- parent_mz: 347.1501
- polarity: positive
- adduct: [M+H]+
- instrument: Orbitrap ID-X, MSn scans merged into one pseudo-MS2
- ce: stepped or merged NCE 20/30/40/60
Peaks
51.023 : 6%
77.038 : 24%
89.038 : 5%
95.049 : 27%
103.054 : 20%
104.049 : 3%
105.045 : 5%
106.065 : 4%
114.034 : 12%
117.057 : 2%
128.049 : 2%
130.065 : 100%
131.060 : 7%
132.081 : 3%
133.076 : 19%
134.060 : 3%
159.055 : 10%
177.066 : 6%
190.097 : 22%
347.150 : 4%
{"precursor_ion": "C20H19N4O2+", "fragments": "190.097 C10H12N3O+; 133.076 C8H9N2+; 130.065 C9H8N+; 114.034 C8H4N+; 77.038 C6H5+", "diagnostic_ions": "130.065 = indolylmethyl (quinolinium), 77.038 = phenyl", "formula": "C20H18N4O2", "rdbe": "14", "smiles": "CNC(=O)c1cc2cc(NC(=O)Cc3c[nH]c4ccccc34)ccc2[nH]1"}
